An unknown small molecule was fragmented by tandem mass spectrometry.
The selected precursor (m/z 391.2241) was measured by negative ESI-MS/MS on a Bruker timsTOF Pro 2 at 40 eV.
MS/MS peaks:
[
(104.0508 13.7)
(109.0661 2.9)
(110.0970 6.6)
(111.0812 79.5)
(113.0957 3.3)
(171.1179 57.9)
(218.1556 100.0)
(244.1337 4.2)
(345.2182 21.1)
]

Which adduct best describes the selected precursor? [M+HCOO]-. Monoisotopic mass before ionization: 346.2256. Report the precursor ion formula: C21H31N2O5-. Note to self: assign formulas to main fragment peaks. 218.1556 C14H20NO-; 171.1179 C13H15-; 111.0812 C7H11O-. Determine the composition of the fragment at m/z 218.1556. C14H20NO-. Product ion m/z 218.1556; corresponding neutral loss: C7H11NO4. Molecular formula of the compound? C20H30N2O3. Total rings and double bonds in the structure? 7. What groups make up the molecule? alcohol; urea; benzene ring. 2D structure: O=C(NC1CCOCC1)NC(c1ccccc1)C1(CO)CCCCC1.
